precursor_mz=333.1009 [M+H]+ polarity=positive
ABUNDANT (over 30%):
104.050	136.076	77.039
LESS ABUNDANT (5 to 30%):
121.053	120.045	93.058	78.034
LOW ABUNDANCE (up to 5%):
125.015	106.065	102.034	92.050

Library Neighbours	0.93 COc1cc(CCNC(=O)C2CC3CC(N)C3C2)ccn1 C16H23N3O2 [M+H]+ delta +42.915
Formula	C17H17ClN2O3
Diagnostic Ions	125.015 = chlorobenzyl, 77.039 = phenyl
Smiles	COc1cc(CCNC(=O)C2COc3ccc(Cl)cc32)ccn1
Instrument	Bruker timsTOF Pro 2
Collision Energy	60 eV
Ccs	164.7
